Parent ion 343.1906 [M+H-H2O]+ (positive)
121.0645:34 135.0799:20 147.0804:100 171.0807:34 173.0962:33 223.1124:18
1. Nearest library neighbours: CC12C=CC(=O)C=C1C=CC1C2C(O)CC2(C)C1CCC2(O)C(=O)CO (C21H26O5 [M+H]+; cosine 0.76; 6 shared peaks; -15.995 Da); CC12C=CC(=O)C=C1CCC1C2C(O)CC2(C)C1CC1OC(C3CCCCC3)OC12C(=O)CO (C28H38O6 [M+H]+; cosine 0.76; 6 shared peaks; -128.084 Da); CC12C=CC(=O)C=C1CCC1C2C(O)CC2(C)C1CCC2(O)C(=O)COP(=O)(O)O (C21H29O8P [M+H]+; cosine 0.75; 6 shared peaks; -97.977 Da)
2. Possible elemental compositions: C21H28O5 (+0.6 ppm), C22H32S2 (-1.8 ppm), C22H24N4O (-3.1 ppm), C11H29FN6O4S (-4.5 ppm), C14H25FN6O4 (+4.9 ppm); 26 CHNOPSFCl formulas within 5 ppm
3. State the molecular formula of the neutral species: C21H28O5
4. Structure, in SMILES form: CC12C=CC(=O)C=C1CCC1C2C(O)CC2(C)C1CCC2(O)C(=O)CO
5. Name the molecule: prednisolone
6. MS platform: Orbitrap ID-X
7. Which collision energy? NCE 30
